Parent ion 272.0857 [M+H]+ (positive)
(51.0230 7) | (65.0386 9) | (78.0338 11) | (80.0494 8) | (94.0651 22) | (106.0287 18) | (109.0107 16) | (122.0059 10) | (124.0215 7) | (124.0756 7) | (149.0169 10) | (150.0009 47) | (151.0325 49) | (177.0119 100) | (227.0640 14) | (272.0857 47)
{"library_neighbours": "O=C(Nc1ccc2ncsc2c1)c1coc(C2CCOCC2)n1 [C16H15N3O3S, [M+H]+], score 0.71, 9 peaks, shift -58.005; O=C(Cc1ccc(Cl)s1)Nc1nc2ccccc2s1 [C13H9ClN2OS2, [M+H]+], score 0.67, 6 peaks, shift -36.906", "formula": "C14H13N3OS", "class": "Organoheterocyclic compounds / Benzothiazoles", "smiles": "O=c1c2c([nH]n1-c1nc3ccccc3s1)CCCC2", "instrument": "Orbitrap ID-X, MSn scans merged into one pseudo-MS2", "collision_energy": "stepped or merged NCE 20/40/45/60"}
